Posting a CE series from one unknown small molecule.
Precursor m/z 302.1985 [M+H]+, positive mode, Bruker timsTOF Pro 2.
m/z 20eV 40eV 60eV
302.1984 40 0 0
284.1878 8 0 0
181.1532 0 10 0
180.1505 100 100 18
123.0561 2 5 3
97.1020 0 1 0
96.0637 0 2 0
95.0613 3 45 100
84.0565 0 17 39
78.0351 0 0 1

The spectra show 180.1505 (C10H18N3+) as the strongest signal at low energy, with 95.0613 (C5H7N2+) taking its place at high energy.
Assigned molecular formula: C16H23N5O. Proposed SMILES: Cc1cc(CC(=O)Nc2cc(C3CCCCCC3)[nH]n2)n[nH]1.
